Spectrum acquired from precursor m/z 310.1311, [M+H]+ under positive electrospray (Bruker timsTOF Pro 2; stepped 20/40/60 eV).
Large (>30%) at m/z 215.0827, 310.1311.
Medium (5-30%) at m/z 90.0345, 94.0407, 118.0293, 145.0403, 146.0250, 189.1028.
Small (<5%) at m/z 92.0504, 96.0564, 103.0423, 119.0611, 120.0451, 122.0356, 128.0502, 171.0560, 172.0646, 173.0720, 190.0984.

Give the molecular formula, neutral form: C16H15N5O2. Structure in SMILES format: Cc1nc(-c2ccc(NC(=O)c3nccnc3N)cc2)oc1C.
